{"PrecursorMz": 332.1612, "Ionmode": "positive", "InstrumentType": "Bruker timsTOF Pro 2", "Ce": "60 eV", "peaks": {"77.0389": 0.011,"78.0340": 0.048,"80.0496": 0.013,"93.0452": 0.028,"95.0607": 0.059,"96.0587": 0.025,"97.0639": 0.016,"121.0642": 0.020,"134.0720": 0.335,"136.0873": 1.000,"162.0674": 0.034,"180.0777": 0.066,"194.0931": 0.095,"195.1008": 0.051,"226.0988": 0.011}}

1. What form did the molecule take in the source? [M+H]+
2. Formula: C17H21N3O4
3. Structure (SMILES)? CCOc1ccccc1OCc1nnc2n1CCC(C(=O)OC)C2
